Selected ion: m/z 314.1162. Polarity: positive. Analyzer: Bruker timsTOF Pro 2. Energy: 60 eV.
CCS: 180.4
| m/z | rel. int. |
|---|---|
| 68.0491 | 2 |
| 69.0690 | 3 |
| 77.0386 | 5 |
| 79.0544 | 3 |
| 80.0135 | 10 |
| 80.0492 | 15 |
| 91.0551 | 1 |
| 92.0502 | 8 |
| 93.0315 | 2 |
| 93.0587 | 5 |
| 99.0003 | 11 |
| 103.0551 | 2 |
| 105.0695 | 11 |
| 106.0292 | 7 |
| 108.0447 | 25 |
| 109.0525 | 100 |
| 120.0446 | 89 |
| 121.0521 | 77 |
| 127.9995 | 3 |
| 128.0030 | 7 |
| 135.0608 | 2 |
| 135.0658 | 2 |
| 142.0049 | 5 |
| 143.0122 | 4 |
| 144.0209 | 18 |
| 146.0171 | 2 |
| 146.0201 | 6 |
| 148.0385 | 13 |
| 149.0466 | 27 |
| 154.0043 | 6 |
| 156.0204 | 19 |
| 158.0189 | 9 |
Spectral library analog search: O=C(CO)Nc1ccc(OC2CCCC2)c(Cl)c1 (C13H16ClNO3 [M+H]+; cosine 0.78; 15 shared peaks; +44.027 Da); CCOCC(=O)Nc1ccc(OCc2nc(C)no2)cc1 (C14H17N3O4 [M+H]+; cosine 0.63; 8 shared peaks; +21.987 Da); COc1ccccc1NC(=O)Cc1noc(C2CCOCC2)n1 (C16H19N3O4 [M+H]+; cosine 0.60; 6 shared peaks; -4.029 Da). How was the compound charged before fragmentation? [M+H]+. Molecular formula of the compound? C15H20ClNO4. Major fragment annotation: 149.0466 C8H7NO2+, 121.0521 C7H7NO+, 120.0446 C7H6NO+. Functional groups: amide, alcohol, benzene ring, aryl chloride. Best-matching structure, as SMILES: O=C(COCCO)Nc1ccc(OC2CCCC2)c(Cl)c1. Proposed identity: N-[3-chloro-4-(cyclopentyloxy)phenyl]-2-(2-hydroxyethoxy)acetamide.
